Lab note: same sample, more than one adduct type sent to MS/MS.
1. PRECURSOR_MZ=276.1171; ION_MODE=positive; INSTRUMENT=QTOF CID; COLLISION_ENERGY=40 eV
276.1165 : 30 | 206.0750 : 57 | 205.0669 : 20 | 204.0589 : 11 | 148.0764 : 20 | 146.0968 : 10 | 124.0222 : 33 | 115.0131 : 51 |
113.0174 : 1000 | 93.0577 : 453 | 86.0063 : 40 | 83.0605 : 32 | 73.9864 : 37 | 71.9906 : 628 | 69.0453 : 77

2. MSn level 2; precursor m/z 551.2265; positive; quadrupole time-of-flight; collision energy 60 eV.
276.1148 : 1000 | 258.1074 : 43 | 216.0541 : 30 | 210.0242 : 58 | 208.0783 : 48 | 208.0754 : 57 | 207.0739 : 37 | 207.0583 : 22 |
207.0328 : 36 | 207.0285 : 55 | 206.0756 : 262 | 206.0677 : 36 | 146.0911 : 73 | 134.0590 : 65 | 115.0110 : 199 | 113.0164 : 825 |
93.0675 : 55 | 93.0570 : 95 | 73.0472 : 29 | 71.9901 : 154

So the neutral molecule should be 275.1098 from 276.1171 as [M+H]+; 275.1096 from 551.2265 as [2M+H]+.
{"formula": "C14H17N3OS", "fragments": "from the [2M+H]+ precursor, 276.1148 C14H18N3OS+, 258.1074 C14H16N3S+, 206.0756 C10H12N3S+, 113.0164 C4H5N2S+, 93.0570 C6H7N+", "smiles": "CC(C)C(=O)Nc1ccc(Sc2nccn2C)cc1"}
